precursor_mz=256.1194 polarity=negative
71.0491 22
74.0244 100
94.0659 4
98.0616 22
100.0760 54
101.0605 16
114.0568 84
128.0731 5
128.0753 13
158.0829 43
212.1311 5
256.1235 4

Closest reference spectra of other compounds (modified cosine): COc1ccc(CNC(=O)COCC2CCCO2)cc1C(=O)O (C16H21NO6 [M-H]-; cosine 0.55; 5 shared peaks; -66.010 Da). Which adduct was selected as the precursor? [M-H]-. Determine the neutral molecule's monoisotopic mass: 257.1263. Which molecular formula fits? C12H19NO5. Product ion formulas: 158.0829 C7H12NO3-; 128.0731 C6H10NO2-; 114.0568 C5H8NO2-; 101.0605 C5H9O2-; 100.0760 C5H10NO-; 98.0616 C5H8NO-; 74.0244 C2H4NO2-; 71.0491 C4H7O-. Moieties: carboxylic acid; amide; pyrrolidine. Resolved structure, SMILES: O=C(O)C1CCN(C(=O)COCC2CCCO2)C1. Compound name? 1-{2-[(oxolan-2-yl)methoxy]acetyl}pyrrolidine-3-carboxylic acid. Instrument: Bruker timsTOF Pro 2. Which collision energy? 40 eV. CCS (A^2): 161.8.
